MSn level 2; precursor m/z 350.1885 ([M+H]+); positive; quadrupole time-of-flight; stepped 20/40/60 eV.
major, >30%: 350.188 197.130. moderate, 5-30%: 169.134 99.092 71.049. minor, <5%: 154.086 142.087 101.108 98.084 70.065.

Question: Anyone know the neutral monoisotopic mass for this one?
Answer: 349.1802
Question: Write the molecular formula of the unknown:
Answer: C18H24FN3O3
Question: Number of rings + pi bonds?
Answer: 8
Question: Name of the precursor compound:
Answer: N-(3-fluorophenyl)-3-[4-(oxolane-2-carbonyl)piperazin-1-yl]propanamide
Question: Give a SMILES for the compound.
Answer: O=C(CCN1CCN(C(=O)C2CCCO2)CC1)Nc1cccc(F)c1
